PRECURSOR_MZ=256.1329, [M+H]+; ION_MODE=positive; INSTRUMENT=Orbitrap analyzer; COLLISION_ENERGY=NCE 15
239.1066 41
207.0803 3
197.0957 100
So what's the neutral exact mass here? 255.1259. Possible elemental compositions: C16H17NO2 (-1.2 ppm), C7H19FN5O2P (-1.6 ppm), C11H18ClN5 (+2.2 ppm), C9H17N7S (-3.9 ppm); 10 CHNOPSFCl formulas within 5 ppm. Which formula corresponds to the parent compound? C16H17NO2. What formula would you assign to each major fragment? 239.1066 C16H15O2+, 197.0957 C14H13O+. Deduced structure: COC(=O)CC(N)c1ccc(-c2ccccc2)cc1.
